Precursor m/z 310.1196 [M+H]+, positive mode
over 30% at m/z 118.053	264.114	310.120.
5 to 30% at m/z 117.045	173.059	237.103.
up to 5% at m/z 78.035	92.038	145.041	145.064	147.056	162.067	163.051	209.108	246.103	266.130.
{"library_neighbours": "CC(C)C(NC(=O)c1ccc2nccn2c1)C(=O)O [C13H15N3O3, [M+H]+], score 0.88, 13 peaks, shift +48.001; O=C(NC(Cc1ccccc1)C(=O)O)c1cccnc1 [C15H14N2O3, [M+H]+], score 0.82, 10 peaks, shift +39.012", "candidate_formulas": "C15H20NO4P (-2.2 ppm), C17H15N3O3 (+3.2 ppm), C12H24ClN3S2 (+7.5 ppm); 39 CHNOPSFCl formulas within 10 ppm", "formula": "C17H15N3O3", "fragments": "266.130 C16H16N3O+, 264.114 C16H14N3O+, 162.067 C8H8N3O+, 147.056 C8H7N2O+, 118.053 C7H6N2+, 117.045 C7H5N2+", "smiles": "O=C(NC(Cc1ccccc1)C(=O)O)c1ccc2nccn2c1", "instrument": "Bruker timsTOF Pro 2", "collision_energy": "stepped 20/40/60 eV", "ccs": "176.0"}
